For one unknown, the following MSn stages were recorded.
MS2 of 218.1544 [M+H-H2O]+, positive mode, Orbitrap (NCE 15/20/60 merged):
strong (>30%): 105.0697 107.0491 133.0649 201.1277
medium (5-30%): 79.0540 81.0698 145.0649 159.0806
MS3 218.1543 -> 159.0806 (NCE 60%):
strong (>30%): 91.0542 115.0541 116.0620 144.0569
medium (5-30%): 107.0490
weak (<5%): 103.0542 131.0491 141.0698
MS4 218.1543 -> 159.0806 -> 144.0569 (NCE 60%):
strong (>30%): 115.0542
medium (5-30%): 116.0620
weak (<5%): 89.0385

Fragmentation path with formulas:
C14H20NO+ -(C3H9N)-> C11H11O+ -(CH3)-> C10H8O+
formula: C14H21NO2
class: Organic oxygen compounds > Organooxygen compounds > Alcohols and polyols
smiles: NCC(c1ccc(O)cc1)C1(O)CCCCC1
